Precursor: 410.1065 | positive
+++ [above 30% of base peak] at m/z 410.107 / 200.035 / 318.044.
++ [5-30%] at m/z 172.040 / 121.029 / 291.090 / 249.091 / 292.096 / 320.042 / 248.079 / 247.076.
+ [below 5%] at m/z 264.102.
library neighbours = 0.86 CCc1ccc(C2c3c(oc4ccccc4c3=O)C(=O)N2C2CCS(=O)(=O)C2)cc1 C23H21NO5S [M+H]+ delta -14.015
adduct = [M+H]+
neutral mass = 409.0984
formula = C22H19NO5S
fragments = 318.044 C15H12NO5S+; 291.090 C18H13NO3+; 249.091 C17H13O2+; 200.035 C11H6NO3+; 172.040 C10H6NO2+
smiles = Cc1ccc(C2c3c(oc4ccccc4c3=O)C(=O)N2C2CCS(=O)(=O)C2)cc1
name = 2-(1,1-dioxo-1lambda6-thiolan-3-yl)-1-(4-methylphenyl)-1H,2H,3H,9H-chromeno[2,3-c]pyrrole-3,9-dione
instrument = Bruker timsTOF Pro 2
collision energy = stepped 20/40/60 eV
ccs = 194.6
